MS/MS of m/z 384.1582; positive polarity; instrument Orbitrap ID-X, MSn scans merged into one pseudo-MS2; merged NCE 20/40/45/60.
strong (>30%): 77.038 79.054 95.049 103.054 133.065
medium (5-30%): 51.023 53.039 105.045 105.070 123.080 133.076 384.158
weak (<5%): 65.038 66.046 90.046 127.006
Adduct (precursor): [M+H]+
Mass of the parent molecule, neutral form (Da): 383.1513
Parent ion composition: C20H23ClN5O+
Annotate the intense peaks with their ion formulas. 133.065 C9H9O+; 95.049 C6H7O+; 79.054 C6H7+
m/z 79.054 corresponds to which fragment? C6H7+
To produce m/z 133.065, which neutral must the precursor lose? C11H14ClN5
Are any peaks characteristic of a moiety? 77.038 = phenyl
Provide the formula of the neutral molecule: C20H22ClN5O
What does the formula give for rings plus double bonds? 12
Substructures: amide, benzene ring, pyridine, aryl chloride
Structure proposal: N1(C(=O)c2ccc(CC)cc2)CCCN(c2nnc3ccc(Cl)cn23)CC1
So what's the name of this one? 1-{6-CHLORO-[1,2,4]TRIAZOLO[4,3-A]PYRIDIN-3-YL}-4-(4-ETHYLBENZOYL)-1,4-DIAZEPANE
